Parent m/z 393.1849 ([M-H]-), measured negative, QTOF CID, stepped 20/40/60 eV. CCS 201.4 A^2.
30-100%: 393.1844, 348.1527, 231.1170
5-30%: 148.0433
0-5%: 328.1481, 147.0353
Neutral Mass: 394.1926
Formula: C20H30N2O4S
Smiles: COCc1cccc(CC(=O)N2CCCC(S(=O)(=O)NC3CCCC3)C2)c1
Name: N-cyclopentyl-1-{2-[3-(methoxymethyl)phenyl]acetyl}piperidine-3-sulfonamide
